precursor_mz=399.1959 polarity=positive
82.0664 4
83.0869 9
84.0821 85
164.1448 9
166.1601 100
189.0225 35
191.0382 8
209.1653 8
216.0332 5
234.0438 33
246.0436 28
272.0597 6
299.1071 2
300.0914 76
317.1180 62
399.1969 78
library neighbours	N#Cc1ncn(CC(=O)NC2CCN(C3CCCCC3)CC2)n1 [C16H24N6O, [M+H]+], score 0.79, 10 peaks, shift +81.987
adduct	[M+H]+
candidate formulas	C16H28F6O4 (-1.4 ppm), C18H36FO2PS2 (+2.0 ppm), C16H29ClF2N4O3 (-2.5 ppm), C22H27ClN4O (+3.2 ppm), C15H26N8O3S (+9.5 ppm); 94 CHNOPSFCl formulas within 10 ppm
formula	C22H27ClN4O
smiles	O=C(NC1CCN(C2CCCCC2)CC1)c1ccnc(-c2ccc(Cl)cc2)n1
instrument	Bruker timsTOF Pro 2
collision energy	40 eV
ccs	206.8
